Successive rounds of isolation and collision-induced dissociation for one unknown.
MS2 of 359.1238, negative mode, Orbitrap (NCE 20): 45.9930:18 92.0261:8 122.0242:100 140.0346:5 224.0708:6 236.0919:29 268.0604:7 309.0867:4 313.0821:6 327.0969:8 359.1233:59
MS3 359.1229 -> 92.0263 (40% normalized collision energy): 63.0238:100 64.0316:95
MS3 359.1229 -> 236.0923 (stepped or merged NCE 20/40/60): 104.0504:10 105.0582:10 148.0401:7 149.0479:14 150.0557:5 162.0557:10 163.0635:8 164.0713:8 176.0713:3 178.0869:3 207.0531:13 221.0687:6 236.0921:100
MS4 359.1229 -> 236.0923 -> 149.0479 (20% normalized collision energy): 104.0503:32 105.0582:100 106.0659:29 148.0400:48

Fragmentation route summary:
C18H19N2O6- -(C12H15N2O5)-> C6H4O-
C18H19N2O6- -(C6H5NO2)-> C12H14NO4- -(C4H7O2)-> C8H7NO2-
Q: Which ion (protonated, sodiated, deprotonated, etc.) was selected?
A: [M-H]-
Q: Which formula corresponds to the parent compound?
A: C18H20N2O6
Q: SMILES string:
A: CCOC(=O)C1=C(C)NC(C)=C(C(=O)OC)C1c1cccc([N+](=O)[O-])c1
Q: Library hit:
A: nitrendipine
